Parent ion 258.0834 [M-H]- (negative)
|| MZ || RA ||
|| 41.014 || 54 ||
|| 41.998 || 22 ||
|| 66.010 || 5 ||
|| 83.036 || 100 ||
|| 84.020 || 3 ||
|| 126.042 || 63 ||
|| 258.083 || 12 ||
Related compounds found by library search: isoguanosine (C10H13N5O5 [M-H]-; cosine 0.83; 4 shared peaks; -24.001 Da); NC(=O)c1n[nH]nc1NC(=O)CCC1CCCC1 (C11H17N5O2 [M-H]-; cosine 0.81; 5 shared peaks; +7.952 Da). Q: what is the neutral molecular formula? C8H13N5O5. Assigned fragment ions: 126.042 C3H4N5O-; 83.036 C2H3N4-; 41.998 CNO-. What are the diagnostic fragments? 41.998 = cyanate. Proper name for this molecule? 6-Amino-5-azacytidine. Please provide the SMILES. Nc1nc(N)n(C2OC(CO)C(O)C2O)c(=O)n1. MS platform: Orbitrap ID-X, MSn scans merged into one pseudo-MS2. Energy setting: merged NCE 20/30/40/60.
